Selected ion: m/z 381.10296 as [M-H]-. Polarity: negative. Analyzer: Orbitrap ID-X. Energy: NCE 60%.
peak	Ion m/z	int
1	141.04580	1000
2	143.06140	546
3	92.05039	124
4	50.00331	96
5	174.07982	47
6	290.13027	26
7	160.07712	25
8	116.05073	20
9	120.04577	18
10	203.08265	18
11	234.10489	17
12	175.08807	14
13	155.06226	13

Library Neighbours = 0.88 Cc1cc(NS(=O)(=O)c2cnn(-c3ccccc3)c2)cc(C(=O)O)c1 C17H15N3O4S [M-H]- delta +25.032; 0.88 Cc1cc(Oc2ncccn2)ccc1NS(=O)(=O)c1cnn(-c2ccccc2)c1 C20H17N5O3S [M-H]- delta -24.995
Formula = C19H18N4O3S
Rdbe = 13
Smiles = n1(-c2ccccc2)cc(S(=O)(=O)Nc2ccc3c(c2)CCCC(=O)N3)cn1
